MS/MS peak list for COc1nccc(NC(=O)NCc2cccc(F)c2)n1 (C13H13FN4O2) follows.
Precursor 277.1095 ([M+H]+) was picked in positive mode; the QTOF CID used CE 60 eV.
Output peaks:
126.0668	32
109.0408	100
108.0564	5
95.0247	27
94.0400	17	C4H4N3+
83.0608	5	C4H7N2+
82.0294	7
81.0454	8
Collision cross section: 165.8
